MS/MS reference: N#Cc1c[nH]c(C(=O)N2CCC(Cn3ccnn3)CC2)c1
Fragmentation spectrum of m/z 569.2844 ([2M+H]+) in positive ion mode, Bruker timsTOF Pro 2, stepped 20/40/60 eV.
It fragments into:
98.0976:35 167.1312:5 216.1129:13 257.1417:4 285.1459:100
CCS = 216.3
